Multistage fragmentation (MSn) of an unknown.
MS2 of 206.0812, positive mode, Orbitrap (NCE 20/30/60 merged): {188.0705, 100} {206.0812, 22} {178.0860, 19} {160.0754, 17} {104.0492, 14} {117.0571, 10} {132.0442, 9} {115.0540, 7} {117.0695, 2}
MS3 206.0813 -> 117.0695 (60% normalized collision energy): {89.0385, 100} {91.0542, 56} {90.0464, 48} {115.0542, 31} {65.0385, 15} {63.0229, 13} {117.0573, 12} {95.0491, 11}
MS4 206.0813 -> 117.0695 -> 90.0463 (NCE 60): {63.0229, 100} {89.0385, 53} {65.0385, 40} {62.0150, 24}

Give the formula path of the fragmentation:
C11H12NO3+ -(C2H3NO3)-> C9H9+ -(C2H3)-> C7H6+
Which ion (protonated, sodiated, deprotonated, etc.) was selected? [M+H]+. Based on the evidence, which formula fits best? C11H11NO3. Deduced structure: O=C(O)c1cccc(N2CCCC2=O)c1.
